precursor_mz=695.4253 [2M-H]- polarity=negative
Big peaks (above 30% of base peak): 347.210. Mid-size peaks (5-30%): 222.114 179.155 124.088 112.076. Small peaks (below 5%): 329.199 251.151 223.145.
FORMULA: C18H28N4O3
FRAGMENTS: 347.210 C18H27N4O3-, 222.114 C12H16NO3-, 112.076 C6H10NO-
SMILES: CC(C)(C)c1cn(C2CC(C(=O)O)CC2NC(=O)C2CCCC2)nn1
INSTRUMENT: Bruker timsTOF Pro 2
COLLISION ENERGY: 60 eV
CCS: 264.2
